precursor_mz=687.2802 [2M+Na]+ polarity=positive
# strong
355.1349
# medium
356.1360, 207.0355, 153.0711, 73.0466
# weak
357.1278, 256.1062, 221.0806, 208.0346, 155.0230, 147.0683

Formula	C14H19F3N4O2
Precursor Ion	C28H38F6N8NaO4+
Smiles	O=C(COCC(F)(F)F)N1CCCC(c2nnc3n2CCC3)C1
Instrument	Bruker timsTOF Pro 2
Collision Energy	60 eV
Ccs	240.1
